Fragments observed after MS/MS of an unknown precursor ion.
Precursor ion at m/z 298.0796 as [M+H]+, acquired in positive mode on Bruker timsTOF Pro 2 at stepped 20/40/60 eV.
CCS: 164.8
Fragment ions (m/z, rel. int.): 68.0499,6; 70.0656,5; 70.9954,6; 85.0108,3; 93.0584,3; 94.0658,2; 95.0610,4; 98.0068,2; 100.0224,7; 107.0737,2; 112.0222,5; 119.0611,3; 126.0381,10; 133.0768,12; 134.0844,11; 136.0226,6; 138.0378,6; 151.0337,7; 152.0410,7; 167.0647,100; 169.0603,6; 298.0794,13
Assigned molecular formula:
C11H15N5OS2
Structure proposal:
CN(c1nc(CSc2n[nH]c(=O)n2C)cs1)C1CC1
